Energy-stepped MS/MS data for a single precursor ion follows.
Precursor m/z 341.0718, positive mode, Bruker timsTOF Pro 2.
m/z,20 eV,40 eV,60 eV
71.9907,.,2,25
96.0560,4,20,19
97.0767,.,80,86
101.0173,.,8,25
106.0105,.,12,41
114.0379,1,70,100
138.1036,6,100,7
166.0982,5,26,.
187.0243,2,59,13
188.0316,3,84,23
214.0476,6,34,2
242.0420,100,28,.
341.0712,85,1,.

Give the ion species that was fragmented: [M+H]+. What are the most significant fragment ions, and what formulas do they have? 242.0420 C9H12N3OS2+, 106.0105 C3H2F2NO+, 71.9907 C2H2NS+. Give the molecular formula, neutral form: C11H15F3N4OS2. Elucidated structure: FC(F)(F)CNC(=O)C(C)Sc1nnc(N2CCCC2)s1. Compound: 2-{[5-(pyrrolidin-1-yl)-1,3,4-thiadiazol-2-yl]sulfanyl}-N-(2,2,2-trifluoroethyl)propanamide.
